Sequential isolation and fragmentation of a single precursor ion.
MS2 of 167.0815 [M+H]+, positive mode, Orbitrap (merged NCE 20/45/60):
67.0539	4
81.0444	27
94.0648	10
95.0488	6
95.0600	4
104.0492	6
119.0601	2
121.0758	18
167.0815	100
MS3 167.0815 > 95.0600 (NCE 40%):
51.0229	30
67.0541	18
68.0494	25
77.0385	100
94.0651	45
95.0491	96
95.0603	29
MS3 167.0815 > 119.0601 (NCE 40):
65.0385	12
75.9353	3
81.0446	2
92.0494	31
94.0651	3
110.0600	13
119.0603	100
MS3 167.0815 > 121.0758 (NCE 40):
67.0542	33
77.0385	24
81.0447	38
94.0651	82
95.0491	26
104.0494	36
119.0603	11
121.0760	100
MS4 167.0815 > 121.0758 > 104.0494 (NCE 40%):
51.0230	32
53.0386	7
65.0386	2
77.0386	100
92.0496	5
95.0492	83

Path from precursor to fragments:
C8H11N2O2+ -(C3H4O2)-> C5H7N2+
C8H11N2O2+ -(CH4O2)-> C7H7N2+
C8H11N2O2+ -(CH2O2)-> C7H9N2+ -(H3N)-> C7H6N+
{"formula": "C8H10N2O2", "smiles": "O=C(O)C1CCn2cncc2C1"}
